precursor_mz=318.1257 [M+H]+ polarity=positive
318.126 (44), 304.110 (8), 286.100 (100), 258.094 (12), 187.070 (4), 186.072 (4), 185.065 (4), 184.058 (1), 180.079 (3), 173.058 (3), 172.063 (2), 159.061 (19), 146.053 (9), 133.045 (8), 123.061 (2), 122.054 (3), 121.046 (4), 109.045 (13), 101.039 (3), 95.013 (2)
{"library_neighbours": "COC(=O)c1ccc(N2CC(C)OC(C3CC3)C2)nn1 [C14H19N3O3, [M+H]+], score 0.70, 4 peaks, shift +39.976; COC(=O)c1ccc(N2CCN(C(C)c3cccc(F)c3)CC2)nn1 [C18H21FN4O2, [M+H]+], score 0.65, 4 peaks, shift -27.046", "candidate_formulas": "C16H16FN3O3 (+2.7 ppm), C15H21ClFNO3 (-3.1 ppm), C11H17ClFN7O (+5.4 ppm); 51 CHNOPSFCl formulas within 10 ppm", "formula": "C16H16FN3O3", "diagnostic_ions": "109.045 = fluorobenzyl", "smiles": "C1CN(c2ccc(C(=O)OC)nn2)CC(c2ccc(F)cc2)O1", "instrument": "Bruker timsTOF Pro 2", "collision_energy": "stepped 20/40/60 eV", "ccs": "175.8"}
